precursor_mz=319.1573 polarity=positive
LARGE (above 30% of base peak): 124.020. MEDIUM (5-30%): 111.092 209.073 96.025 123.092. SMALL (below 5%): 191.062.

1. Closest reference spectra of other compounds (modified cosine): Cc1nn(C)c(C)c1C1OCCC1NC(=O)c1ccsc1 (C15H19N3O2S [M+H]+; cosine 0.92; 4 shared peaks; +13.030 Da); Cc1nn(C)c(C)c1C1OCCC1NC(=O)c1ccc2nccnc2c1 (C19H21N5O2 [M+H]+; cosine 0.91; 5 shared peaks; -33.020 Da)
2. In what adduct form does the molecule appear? [M+H]+
3. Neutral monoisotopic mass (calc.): 318.1492
4. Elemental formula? C16H19FN4O2
5. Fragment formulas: 209.073 C10H10FN2O2+; 124.020 C6H3FNO+; 123.092 C7H11N2+; 111.092 C6H11N2+; 96.025 C5H3FN+
6. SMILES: Cc1nn(C)c(C)c1C1OCCC1NC(=O)c1ccncc1F
7. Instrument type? Bruker timsTOF Pro 2
8. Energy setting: 40 eV
9. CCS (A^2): 174.5
